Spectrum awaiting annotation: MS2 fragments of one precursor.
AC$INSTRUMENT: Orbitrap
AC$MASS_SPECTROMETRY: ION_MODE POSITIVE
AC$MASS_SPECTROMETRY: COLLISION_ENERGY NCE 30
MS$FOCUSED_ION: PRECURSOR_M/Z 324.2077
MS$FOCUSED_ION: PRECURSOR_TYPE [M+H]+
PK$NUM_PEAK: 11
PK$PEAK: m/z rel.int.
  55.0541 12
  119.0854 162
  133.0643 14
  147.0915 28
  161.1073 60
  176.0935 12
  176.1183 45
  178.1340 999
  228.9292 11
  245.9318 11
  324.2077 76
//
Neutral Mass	323.1998
Formula	C20H25N3O
Rdbe	10
Smiles	n1ccc(C)nc1C1CCN(C(=O)Cc2ccc(CC)cc2)CC1
Name	2-(4-ethylphenyl)-1-[4-(4-methylpyrimidin-2-yl)piperidin-1-yl]ethan-1-one
